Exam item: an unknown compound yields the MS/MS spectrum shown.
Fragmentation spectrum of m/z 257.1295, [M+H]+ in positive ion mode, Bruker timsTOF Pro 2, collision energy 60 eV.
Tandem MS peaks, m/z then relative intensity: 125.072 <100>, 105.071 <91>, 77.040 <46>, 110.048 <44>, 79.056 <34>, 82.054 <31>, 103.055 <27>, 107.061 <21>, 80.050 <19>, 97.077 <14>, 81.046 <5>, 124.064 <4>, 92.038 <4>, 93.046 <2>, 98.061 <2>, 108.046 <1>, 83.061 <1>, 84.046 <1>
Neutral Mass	256.1212
Precursor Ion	C15H17N2O2+
Fragments	125.072 C6H9N2O+; 110.048 C5H6N2O+; 107.061 C6H7N2+; 105.071 C8H9+; 103.055 C8H7+; 82.054 C4H6N2+; 79.056 C6H7+; 77.040 C6H5+
Diagnostic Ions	77.040 = phenyl
Formula	C15H16N2O2
Rdbe	9
Groups	amide, benzene ring, pyridine
Smiles	Cc1ccc(CC(=O)Nc2cccn(C)c2=O)cc1
